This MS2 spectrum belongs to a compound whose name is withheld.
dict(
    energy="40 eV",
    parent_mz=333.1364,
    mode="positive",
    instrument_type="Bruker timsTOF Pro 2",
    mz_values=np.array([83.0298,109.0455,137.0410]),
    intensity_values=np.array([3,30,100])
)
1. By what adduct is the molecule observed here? [M+H]+
2. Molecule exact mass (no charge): 332.1285
3. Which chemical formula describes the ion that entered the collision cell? C16H18FN4O3+
4. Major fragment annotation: 137.0410 C8H6FO+; 109.0455 C7H6F+
5. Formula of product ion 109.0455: C7H6F+
6. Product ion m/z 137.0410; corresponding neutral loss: C8H12N4O2
7. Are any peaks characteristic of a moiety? 109.0455 = fluorobenzyl
8. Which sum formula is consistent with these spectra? C16H17FN4O3
9. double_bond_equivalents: 10
10. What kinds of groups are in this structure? amide; benzene ring; pyrrolidine; aryl fluoride
11. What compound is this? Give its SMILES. c1cc(C)c(F)cc1C(=O)N1CC2COCC2(c2nnc(N)o2)C1
